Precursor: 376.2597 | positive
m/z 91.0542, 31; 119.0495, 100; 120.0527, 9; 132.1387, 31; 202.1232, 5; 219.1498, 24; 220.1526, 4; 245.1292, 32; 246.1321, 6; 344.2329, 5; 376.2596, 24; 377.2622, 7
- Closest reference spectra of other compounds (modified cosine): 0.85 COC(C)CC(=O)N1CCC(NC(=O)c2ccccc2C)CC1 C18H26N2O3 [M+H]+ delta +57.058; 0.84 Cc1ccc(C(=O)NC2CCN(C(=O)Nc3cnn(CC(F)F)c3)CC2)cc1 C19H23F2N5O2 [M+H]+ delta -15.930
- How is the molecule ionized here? [M+H]+
- Neutral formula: C21H33N3O3
- What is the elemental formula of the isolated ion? C21H34N3O3+
- Label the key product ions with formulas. 245.1292 C14H17N2O2+, 219.1498 C13H19N2O+, 132.1387 C7H18NO+, 119.0495 C8H7O+, 91.0542 C7H7+
- What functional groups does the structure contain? amide; methoxy; urea; benzene ring; piperidine
- What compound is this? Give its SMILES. COC(CNC(=O)NC1CCN(C(=O)c2ccc(C)cc2)CC1)C(C)(C)C
- Which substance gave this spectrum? 3-(2-methoxy-3,3-dimethylbutyl)-1-[1-(4-methylbenzoyl)piperidin-4-yl]urea
- Which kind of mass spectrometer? Bruker timsTOF Pro 2
- Collision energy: stepped 20/40/60 eV
- CCS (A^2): 196.4
